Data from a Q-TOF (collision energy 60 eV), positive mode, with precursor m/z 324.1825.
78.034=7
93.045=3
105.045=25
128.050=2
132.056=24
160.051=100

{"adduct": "[M+H]+", "candidate_formulas": "C15H30FNOS2 (-0.2 ppm), C18H21N5O (+1.9 ppm), C17H26ClN3O (-3.8 ppm), C11H26N5O4P (+9.2 ppm); 22 CHNOPSFCl formulas within 10 ppm", "formula": "C18H21N5O", "rdbe": "11", "smiles": "Cc1ccn2ncc(C(=O)Nc3ccccc3CCN(C)C)c2n1"}
